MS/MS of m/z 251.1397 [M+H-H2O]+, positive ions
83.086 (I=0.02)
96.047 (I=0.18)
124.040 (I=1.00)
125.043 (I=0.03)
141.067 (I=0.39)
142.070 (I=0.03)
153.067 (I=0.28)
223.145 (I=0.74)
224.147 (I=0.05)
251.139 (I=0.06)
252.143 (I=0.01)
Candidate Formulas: C13H20N2O4 (+2.5 ppm), C11H25O5P (-3.6 ppm), C12H23F2O2P (+9.8 ppm); 17 CHNOPSFCl formulas within 10 ppm
Formula: C13H20N2O4
Fragments: 223.145 C12H19N2O2+; 153.067 C7H9N2O2+; 141.067 C6H9N2O2+; 124.040 C6H6NO2+; 96.047 C5H6NO+
Neutral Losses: CO (carbon monoxide) to 223.145
Rdbe: 5
Smiles: CCC(CC)(CNC(=O)c1oc(C)nc1C)C(=O)O
Instrument: Bruker timsTOF Pro 2
Collision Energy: 20 eV
Ccs: 155.7
